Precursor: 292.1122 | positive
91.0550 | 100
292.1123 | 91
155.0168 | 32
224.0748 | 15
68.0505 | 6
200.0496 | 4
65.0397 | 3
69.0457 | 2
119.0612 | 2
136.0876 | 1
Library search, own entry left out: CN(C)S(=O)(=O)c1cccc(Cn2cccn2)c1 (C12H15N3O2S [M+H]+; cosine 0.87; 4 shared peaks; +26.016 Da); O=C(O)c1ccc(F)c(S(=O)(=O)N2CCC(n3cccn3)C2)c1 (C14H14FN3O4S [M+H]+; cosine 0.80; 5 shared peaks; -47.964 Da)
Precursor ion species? [M+H]+
Molecular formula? C14H17N3O2S
Annotated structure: C1C(n2cccn2)CCN1S(=O)(=O)c1ccc(C)cc1
MS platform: Bruker timsTOF Pro 2
CE: stepped 20/40/60 eV
Collision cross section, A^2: 163.8
